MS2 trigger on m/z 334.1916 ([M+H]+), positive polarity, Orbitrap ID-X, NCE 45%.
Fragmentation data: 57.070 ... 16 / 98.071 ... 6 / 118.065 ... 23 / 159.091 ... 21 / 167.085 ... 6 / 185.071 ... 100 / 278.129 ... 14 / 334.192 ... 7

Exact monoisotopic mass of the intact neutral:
333.1841
Propose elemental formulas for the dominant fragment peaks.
278.129 C17H16N3O+; 185.071 C11H9N2O+; 159.091 C10H11N2+; 98.071 C4H8N3+; 57.070 C4H9+
Determine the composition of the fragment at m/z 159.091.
C10H11N2+
Anything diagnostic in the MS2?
57.070 = butyl cation
Empirical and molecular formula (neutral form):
C21H23N3O
Rings/DBs:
12
What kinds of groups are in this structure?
amide, benzene ring, pyrazole
Resolved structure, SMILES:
c1cc(C(C)(C)C)ccc1NC(=O)c1cnn(-c2ccccc2)c1C
